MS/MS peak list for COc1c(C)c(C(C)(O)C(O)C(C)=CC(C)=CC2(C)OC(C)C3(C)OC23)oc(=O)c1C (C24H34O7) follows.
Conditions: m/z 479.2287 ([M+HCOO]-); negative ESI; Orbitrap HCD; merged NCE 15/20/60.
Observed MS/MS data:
s [over 30%]: m/z 44.9978	197.0815
m [5 to 30%]: m/z 139.0399	165.0555	479.2289
w [up to 5%]: m/z 121.0657	181.0503	182.0581
